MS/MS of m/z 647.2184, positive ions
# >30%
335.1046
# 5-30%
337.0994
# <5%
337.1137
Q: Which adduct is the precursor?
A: [2M+Na]+
Q: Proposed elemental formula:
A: C14H20N2O4S
Q: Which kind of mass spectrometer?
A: Bruker timsTOF Pro 2
Q: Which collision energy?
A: 40 eV
Q: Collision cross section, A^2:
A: 248.1
